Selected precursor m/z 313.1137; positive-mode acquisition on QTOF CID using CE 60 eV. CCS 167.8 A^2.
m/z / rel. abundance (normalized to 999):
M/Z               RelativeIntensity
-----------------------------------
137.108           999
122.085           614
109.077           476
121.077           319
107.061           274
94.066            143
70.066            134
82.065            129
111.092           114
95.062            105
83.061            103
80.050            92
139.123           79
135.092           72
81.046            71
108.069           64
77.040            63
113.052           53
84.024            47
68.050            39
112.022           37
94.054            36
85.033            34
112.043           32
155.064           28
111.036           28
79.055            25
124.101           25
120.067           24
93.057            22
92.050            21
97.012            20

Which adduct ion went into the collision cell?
[M+H]+
Monoisotopic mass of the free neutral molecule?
312.1056
Assign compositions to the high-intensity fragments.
139.123 C8H15N2+, 137.108 C8H13N2+, 135.092 C8H11N2+, 113.052 C5H6FN2+, 111.092 C6H11N2+
The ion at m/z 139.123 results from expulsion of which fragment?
C5H3FN2O2S
Provide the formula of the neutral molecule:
C13H17FN4O2S
Report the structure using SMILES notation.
CCc1nn(C)c(CC)c1S(=O)(=O)Nc1ncccc1F
